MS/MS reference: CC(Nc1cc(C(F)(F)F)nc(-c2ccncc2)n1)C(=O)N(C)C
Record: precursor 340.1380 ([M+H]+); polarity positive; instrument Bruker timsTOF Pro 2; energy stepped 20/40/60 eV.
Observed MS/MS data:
340.138   100 (C15H17F3N5O+)
267.086   98 (C12H10F3N4+)
105.045   20
225.052   9
226.059   8 (C10H7F3N3+)
240.073   6
253.070   5 (C11H8F3N4+)
137.033   4
79.042   4
131.061   4
241.072   3
213.052   2
Collision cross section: 186.4
